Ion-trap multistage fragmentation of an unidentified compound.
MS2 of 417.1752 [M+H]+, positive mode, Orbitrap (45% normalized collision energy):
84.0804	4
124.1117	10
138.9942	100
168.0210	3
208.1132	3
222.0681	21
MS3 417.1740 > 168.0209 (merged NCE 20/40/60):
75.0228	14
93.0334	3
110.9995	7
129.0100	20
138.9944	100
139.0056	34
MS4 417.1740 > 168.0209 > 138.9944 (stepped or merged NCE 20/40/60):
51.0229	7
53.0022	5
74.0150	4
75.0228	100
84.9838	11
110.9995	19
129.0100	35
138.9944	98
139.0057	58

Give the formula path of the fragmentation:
C23H27ClFN2O2+ -(C15H20FNO)-> C8H7ClNO+ -(CH3N)-> C7H4ClO+
1. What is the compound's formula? C23H26ClFN2O2
2. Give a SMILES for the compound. O=C(c1ccc(Cl)cc1)N1CCC(N2CCC(Oc3ccccc3F)CC2)CC1
